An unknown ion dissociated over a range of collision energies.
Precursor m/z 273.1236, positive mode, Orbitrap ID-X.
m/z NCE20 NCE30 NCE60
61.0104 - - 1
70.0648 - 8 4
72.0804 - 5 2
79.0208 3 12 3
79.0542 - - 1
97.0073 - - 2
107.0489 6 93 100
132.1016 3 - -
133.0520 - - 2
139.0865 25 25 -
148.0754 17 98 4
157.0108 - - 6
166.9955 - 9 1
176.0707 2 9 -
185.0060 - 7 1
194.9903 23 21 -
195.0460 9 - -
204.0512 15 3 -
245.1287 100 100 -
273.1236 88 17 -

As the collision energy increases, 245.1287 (C14H17N2O2+) gives way to 107.0489 (C7H7O+) as the dominant ion.
Identify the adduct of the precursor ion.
[M+H]+
Peak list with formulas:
245.1287 C14H17N2O2+; 148.0754 C9H10NO+; 139.0865 C7H11N2O+; 107.0489 C7H7O+
Which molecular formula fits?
C15H16N2O3
To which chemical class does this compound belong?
Amino acids, peptides, and analogues
Proposed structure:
CN1C(=O)C2CCCN2C(=O)C1=Cc1ccc(O)cc1
